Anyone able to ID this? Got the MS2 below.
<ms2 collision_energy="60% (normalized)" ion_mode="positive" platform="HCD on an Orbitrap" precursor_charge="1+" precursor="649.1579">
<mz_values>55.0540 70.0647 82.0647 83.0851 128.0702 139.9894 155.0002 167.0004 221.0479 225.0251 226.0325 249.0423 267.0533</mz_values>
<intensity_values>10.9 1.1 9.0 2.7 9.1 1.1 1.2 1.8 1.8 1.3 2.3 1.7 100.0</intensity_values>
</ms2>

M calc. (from [M+H]+): 649.1579 - 1.0073 = 648.1506 Da
Taking C29H34Cl2N6O3S2 from the 622 candidates at 5 ppm (-0.7 ppm error, RDBE 15).
How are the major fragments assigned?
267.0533 C12H12ClN2O3+, loss of C17H23ClN4S2
128.0702 C6H10NO2+, loss of C23H25Cl2N5OS2
82.0647 C5H8N+, loss of C24H27Cl2N5O3S2
55.0540 C4H7+, loss of C25H28Cl2N6O3S2
Give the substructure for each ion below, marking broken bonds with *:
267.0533 *C(=O)c1cnc(N2CCC(C(=O)O)CC2)c(Cl)c1
128.0702 *N1CCC(C(=O)O)CC1
82.0647 *C1CCN(*)CC1
Identity: Avatrombopag, C29H34Cl2N6O3S2, structure c1c(Cl)csc1-c1nc(NC(=O)c2cnc(N3CCC(C(=O)O)CC3)c(Cl)c2)sc1N1CCN(C2CCCCC2)CC1.
